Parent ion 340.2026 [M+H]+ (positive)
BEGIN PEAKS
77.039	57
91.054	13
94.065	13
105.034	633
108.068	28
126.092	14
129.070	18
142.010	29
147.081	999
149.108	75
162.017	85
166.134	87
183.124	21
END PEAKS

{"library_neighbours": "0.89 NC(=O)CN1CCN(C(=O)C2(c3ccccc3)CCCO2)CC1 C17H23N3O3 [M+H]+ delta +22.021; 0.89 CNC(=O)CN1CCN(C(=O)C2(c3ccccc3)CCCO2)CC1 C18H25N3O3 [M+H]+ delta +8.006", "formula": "C20H25N3O2", "diagnostic_ions": "77.039 = phenyl", "groups": "amide; benzene ring; piperidine; imidazole", "smiles": "O=C(N1CCC(Cc2ncc[nH]2)CC1)C1(c2ccccc2)CCCO1", "instrument": "Bruker timsTOF Pro 2", "collision_energy": "40 eV", "ccs": "177.2"}
